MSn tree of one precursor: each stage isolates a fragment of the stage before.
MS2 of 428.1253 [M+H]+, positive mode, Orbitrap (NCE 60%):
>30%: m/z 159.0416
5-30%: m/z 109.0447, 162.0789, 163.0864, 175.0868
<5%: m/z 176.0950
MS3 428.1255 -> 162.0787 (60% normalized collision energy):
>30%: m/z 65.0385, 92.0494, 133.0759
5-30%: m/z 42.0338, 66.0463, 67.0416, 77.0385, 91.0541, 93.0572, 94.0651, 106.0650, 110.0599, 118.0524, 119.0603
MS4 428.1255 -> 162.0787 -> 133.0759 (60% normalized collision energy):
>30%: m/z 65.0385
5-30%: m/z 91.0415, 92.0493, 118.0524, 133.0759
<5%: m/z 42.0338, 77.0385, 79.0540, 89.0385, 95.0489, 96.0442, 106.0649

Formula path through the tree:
C19H21F3N3O3S+ -(C10H11F3NO2S)-> C9H10N2O+ -(CHO)-> C8H9N2+
1. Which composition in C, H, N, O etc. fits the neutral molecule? C19H20F3N3O3S
2. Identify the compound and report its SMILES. Cc1nn(CCNS(=O)(=O)Cc2ccc(C(F)(F)F)cc2)c(C)c1-c1ccco1
